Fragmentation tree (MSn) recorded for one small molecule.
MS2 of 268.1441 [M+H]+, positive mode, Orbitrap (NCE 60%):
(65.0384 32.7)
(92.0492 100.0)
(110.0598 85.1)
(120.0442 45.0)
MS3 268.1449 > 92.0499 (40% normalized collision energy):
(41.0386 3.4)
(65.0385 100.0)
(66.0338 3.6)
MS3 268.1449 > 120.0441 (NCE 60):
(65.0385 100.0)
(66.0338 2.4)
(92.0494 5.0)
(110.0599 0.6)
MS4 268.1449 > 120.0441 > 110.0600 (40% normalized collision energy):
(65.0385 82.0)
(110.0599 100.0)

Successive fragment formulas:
C16H18N3O+ -(C10H12N2O)-> C6H6N+
C16H18N3O+ -(C9H12N2)-> C7H6NO+
1. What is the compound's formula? C16H17N3O
2. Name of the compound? N-[(1R,2R)-1-amino-2,3-dihydro-1H-inden-2-yl]-5-methylpyridine-3-carboxamide
3. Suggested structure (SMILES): Cc1cncc(C(=O)NC2Cc3ccccc3C2N)c1
